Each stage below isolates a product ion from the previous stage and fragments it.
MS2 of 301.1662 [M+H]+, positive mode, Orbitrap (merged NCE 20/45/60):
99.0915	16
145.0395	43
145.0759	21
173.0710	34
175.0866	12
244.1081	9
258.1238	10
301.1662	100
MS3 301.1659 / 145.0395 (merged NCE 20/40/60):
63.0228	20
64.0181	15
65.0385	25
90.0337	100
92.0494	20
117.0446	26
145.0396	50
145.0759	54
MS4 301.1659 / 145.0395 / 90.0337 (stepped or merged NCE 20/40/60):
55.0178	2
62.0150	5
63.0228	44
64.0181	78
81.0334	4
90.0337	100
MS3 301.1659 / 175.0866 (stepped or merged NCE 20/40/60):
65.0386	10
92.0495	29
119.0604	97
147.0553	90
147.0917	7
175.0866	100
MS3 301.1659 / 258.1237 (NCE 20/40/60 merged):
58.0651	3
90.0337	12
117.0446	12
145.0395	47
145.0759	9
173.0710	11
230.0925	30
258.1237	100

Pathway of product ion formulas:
C16H21N4O2+, minus C8H16N2O gives C8H5N2O+, minus C2HNO gives C6H4N+
C16H21N4O2+, minus C6H10N2O gives C10H11N2O+
C16H21N4O2+, minus C2H5N gives C14H16N3O2+
1. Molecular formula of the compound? C16H20N4O2
2. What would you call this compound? 1-ETHYL-3-(4-METHYLPIPERAZINE-1-CARBONYL)-1,2-DIHYDROQUINOXALIN-2-ONE
3. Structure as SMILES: N1(C(=O)c2nc3ccccc3n(CC)c2=O)CCN(C)CC1
